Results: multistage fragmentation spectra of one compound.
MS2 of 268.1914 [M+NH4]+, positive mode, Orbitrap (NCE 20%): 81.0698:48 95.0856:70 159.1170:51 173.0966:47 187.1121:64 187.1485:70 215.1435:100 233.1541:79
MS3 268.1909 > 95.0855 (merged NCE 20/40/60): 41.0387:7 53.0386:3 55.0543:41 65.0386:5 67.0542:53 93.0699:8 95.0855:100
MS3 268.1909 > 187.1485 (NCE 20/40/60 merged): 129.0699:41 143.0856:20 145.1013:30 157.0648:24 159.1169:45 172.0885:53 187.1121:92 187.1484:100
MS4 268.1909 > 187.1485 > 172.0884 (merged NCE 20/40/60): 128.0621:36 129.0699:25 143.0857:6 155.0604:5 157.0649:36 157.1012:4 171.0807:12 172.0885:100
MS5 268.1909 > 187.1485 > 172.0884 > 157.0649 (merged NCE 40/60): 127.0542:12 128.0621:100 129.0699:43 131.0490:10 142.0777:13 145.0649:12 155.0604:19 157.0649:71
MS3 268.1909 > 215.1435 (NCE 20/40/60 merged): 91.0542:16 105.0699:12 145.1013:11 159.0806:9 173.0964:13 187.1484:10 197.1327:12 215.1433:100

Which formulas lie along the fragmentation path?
C15H26NO3+ -(C8H15NO3)-> C7H11+
C15H26NO3+ -(CH7NO3)-> C14H19+
C15H26NO3+ -(H7NO2)-> C15H19O+
FORMULA	C15H22O3
SMILES	CC(O)(C=C)CCC=C(C)C1CC=C(C)C(=O)O1
